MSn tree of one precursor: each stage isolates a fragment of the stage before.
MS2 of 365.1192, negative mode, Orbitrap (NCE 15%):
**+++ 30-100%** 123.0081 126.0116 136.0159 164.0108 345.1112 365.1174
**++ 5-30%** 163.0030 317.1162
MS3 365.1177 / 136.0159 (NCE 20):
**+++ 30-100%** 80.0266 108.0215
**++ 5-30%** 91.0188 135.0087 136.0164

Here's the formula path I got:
C22H18FO4-, minus C15H14FO gives C7H4O3-
ADDUCT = [M-H]-
FORMULA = C22H19FO4
SMILES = Cc1ccccc1-c1cccc(COc2ccc(OCC(=O)O)c(F)c2)c1
